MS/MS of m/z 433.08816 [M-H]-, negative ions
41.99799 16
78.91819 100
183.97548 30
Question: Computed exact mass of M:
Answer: 434.0954
Question: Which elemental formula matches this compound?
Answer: C19H23BrN4O3
Question: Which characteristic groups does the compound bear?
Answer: amide; methoxy; benzene ring; piperidine; pyrazole; aryl bromide
Question: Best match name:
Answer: N-(4-bromo-3-methylphenyl)-1-(3-methoxy-1-methyl-1H-pyrazole-4-carbonyl)piperidine-4-carboxamide
Question: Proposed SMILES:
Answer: COc1nn(C)cc1C(=O)N1CCC(C(=O)Nc2ccc(Br)c(C)c2)CC1
Question: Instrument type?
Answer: Orbitrap ID-X
Question: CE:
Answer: NCE 60%
